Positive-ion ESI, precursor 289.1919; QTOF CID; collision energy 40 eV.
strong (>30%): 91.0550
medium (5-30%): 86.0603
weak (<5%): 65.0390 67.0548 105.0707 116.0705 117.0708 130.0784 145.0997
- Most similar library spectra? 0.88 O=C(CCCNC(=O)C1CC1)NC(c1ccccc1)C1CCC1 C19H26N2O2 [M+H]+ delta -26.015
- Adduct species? [M+H]+
- Identify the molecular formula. C17H24N2O2
- Precursor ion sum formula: C17H25N2O2+
- In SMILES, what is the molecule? CNC(=O)C1CN(CC2(c3ccccc3)CCC2)CCO1
